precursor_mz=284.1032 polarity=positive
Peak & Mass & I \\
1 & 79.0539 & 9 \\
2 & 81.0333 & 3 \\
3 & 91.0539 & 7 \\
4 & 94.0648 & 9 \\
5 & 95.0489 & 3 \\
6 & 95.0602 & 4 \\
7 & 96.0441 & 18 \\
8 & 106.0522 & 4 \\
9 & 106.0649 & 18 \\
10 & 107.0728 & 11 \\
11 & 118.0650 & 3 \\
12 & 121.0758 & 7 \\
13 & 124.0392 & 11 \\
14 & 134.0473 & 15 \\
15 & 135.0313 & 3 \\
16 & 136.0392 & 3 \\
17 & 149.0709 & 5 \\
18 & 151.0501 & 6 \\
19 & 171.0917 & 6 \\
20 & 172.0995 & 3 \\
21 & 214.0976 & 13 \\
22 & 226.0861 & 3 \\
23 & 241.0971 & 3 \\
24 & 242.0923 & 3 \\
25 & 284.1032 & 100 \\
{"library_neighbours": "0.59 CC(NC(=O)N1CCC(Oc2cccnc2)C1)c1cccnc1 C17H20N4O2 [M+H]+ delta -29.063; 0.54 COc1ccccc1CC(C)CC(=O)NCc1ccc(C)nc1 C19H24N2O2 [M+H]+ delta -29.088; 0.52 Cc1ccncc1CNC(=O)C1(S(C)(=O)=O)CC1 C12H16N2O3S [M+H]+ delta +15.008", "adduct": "[M+H]+", "neutral_mass": "283.0957", "formula": "C15H13N3O3", "precursor_ion": "C15H14N3O3+", "fragments": "242.0923 C13H12N3O2+; 91.0539 C7H7+; 79.0539 C6H7+", "groups": "phenol, benzene ring", "smiles": "Cc1ccc(-n2c(-c3ccc(O)cc3O)n[nH]c2=O)cc1", "instrument": "Orbitrap ID-X", "collision_energy": "merged NCE 20/45/60"}
